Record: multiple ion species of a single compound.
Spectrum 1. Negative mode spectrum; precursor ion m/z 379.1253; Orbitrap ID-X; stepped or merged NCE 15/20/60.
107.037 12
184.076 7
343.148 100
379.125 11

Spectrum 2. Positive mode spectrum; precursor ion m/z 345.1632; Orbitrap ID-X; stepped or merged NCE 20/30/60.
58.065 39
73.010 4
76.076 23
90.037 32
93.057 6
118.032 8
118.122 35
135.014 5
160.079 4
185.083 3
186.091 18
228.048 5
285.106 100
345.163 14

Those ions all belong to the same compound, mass 344.1559 from 379.1253 as [M+Cl]-; 344.1559 from 345.1632 as [M+H]+.
Based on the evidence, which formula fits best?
C19H24N2O2S
Key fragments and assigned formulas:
from the [M+Cl]- precursor, 343.148 C19H23N2O2S-; 184.076 C12H10NO-
Propose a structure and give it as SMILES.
CC(C)OCCCNC(=S)Nc1ccc(Oc2ccccc2)cc1
